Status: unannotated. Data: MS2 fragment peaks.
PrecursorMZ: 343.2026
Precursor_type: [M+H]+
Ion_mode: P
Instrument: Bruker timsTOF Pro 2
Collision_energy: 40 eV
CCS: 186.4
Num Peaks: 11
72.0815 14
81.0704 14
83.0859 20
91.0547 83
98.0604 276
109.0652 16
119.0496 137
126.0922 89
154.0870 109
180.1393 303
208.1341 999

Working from [M+H]+: M = 343.2026 - 1.0073 = 342.1953 Da.
10 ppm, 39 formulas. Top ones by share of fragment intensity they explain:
C17H27FN2O4 -0.5 ppm, 100%
C20H26N2O3 +2.9 ppm, 100%
C14H27N6O2P +5.9 ppm, 100%
Parsimony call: C20H26N2O3 (+2.9 ppm, RDBE 9) beats C17H27FN2O4, which covers the fragments equally but needs more heteroatom kinds.
Given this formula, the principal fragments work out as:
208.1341 C12H18NO2+, loss of C8H9NO
180.1393 C11H18NO+, loss of C9H9NO2
154.0870 C8H12NO2+, loss of C12H15NO
126.0922 C7H12NO+, loss of C13H15NO2
119.0496 C8H7O+, loss of C12H20N2O2
98.0604 C5H8NO+, loss of C15H19NO2
91.0547 C7H7+, loss of C13H20N2O3; benzyl/tropylium
Substructures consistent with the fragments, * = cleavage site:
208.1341 *C(=O)C1CCCCC1C(=O)N1CCCC1
180.1393 *C1CCCCC1C(=O)N1CCCC1
154.0870 *NC(=O)C1CCCCC1C(*)=O
119.0496 *C1COc2ccccc21
Spectrum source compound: O=C(NC1COc2ccccc21)C1CCCCC1C(=O)N1CCCC1, C20H26N2O3.
